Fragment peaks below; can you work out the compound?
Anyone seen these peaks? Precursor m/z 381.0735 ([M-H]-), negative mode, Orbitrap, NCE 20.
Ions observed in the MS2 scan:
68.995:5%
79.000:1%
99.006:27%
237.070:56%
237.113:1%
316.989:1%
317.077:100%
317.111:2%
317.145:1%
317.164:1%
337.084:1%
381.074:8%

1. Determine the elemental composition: C14H17F3N2O5S
2. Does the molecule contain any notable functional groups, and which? carboxylic acid; aniline nitrogen; sulfonamide; benzene ring; piperidine; trifluoromethyl
3. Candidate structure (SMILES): c1cc(N2CCCC(OCC(F)(F)F)C2)c(C(=O)O)cc1S(N)(=O)=O
